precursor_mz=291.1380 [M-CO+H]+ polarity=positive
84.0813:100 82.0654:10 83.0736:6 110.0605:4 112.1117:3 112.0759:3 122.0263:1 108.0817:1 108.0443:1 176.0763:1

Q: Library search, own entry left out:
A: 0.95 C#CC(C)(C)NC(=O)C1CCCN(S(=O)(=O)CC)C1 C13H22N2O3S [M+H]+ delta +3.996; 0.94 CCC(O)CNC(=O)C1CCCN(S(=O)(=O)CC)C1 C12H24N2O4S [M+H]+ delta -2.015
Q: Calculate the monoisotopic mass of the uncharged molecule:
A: 318.1247
Q: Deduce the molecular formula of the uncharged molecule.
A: C16H19ClN4O
Q: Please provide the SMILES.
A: Cc1[nH]ncc1C(=O)N1CCN(Cc2ccc(Cl)cc2)CC1
Q: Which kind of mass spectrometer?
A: Bruker timsTOF Pro 2
Q: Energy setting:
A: 60 eV
Q: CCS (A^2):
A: 162.6
